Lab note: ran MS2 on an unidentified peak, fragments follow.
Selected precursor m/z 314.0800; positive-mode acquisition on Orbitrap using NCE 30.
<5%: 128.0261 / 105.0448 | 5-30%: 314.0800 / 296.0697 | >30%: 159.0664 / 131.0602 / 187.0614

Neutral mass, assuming [M+H]+: 314.0800 - 1.0073 = 313.0727 Da.
Formula: C15H12ClN5O, -1.0 ppm, RDBE 12 (one of 30 candidates at 5 ppm).
Peak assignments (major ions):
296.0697 C15H11ClN5+, loss of water (H2O)
187.0614 C9H7N4O+, loss of C6H6ClN
159.0664 C8H7N4+, loss of C7H6ClNO
Which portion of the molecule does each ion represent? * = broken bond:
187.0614 *C(=O)Cc1nc(-c2ccccn2)n[nH]1
159.0664 *Cc1nc(-c2ccccn2)n[nH]1
Best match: O=C(Cc1nc(-c2ccccn2)n[nH]1)Nc1ccc(Cl)cc1 [C15H12ClN5O]
